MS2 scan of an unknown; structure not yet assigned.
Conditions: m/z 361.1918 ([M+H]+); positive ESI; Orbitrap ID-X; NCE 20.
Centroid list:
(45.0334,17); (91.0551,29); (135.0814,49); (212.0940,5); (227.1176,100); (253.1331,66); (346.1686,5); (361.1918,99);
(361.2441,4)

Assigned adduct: [M+H]+. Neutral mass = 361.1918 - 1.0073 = 360.1845 Da.
29 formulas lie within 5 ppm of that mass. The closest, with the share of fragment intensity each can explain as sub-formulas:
C16H29F4O2P +1.1 ppm, 100%
C20H25FN2O3 -1.1 ppm, 100%
C13H22F2N8O2 +3.2 ppm, 100%
In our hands C20H25FN2O3 and C16H29F4O2P covered the product ions equally; we went with C20H25FN2O3 (-1.1 ppm, RDBE 9).
Explained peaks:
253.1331 C16H17N2O+, loss of C4H9FO2
227.1176 C14H15N2O+, loss of C6H11FO2
135.0814 C6H12FO2+, loss of C14H14N2O
91.0551 C4H8FO+, loss of C16H18N2O2
45.0334 C2H5O+, loss of C18H21FN2O2
Likely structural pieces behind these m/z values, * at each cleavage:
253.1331 *CCOc1ccc(C=Cc2ccc(NC)cc2)cn1
227.1176 *Oc1ccc(C=Cc2ccc(NC)cc2)cn1
135.0814 *CCOCCOCCF
91.0551 *CCOCCF
Pretty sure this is Flobetapir, C20H25FN2O3, SMILES CNc1ccc(C=Cc2ccc(OCCOCCOCCF)nc2)cc1.
Chemical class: Benzenoids > Benzene and substituted derivatives > Styrenes
